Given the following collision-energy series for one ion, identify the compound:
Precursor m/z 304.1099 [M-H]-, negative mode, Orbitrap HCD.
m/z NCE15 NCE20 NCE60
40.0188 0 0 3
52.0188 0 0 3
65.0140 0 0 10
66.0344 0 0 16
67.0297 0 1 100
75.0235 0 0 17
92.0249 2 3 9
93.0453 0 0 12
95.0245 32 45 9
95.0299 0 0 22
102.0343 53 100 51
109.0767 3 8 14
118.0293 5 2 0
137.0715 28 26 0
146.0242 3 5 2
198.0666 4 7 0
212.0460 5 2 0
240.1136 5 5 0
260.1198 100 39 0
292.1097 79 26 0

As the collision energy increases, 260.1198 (C14H15FN3O-) gives way to 67.0297 (C3H3N2-) as the dominant ion.
Major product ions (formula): 292.1097 C14H15FN3O3-, 260.1198 C14H15FN3O-, 137.0715 C7H9N2O-, 109.0767 C6H9N2-, 102.0343 C7H4N-, 95.0299 C6H4F-, 95.0245 C4H3N2O-, 93.0453 C5H5N2-. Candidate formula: C15H16FN3O3. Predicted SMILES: CC(C)n1ccc(C(=O)NC(C(=O)O)c2ccccc2F)n1.
